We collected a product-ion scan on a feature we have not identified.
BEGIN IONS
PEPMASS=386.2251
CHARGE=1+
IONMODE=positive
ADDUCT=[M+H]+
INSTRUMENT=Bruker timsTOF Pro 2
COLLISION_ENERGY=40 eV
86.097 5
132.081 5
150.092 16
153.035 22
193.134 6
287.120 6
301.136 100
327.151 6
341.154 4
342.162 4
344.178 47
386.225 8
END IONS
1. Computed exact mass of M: 385.2166
2. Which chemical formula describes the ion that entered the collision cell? C22H29FN3O2+
3. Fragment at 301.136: C17H18FN2O2+
4. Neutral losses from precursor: C3H6 (propene) to 344.178
5. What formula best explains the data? C22H28FN3O2
6. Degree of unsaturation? 10
7. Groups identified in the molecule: amide, methoxy, tertiary amine, aniline nitrogen, benzene ring, piperazine, aryl fluoride
8. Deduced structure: COc1cccc(C(=O)Nc2cc(C)cc(N3CCN(C(C)C)CC3)c2)c1F
